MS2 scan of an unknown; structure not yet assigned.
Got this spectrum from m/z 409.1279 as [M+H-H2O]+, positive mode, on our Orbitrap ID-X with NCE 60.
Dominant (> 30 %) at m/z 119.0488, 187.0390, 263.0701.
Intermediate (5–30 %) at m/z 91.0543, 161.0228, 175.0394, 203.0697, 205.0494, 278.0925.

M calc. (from [M+H-H2O]+): 409.1279 + 17.0033 = 426.1312 Da
Mass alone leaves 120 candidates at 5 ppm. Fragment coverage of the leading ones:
C21H24F2O5S -0.1 ppm, 86%
C23H22O8 -0.7 ppm, 100%
C14H24FN4O8P -0.9 ppm, 94%
We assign C23H22O8, which fits the MS/MS peaks best (-0.7 ppm; RDBE = 13).
Explained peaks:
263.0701 C17H11O3+, loss of C6H10O4
205.0494 C11H9O4+, loss of C12H12O3
203.0697 C12H11O3+, loss of C11H10O4
187.0390 C11H7O3+, loss of C12H14O4
175.0394 C10H7O3+, loss of C13H14O4
161.0228 C9H5O3+, loss of C14H16O4
119.0488 C8H7O+, loss of C15H14O6
Fragment-to-structure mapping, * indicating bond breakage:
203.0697 *Oc1c(C(*)=O)ccc2c1CC(C(=C)C)O2
Ontology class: Isoflavonoids / Rotenoids
The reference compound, C=C(C)C1Cc2c(ccc3c2OC2C(O)Oc4cc(OC)c(OC)cc4C2(O)C3=O)O1, has the formula C23H22O8.
